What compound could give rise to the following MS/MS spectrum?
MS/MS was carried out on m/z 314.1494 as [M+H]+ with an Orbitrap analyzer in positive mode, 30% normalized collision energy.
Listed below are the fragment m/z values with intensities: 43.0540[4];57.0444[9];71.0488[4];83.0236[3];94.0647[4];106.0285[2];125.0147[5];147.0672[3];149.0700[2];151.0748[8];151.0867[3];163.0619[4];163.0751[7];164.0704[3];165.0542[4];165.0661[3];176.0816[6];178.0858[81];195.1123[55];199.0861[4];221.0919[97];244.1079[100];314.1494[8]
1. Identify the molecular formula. C17H19N3O3
2. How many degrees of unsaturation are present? 10
3. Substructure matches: methoxy; urea; benzene ring
4. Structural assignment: c1cccc(NC(=O)NN=C(C)c2ccc(OC)cc2OC)c1
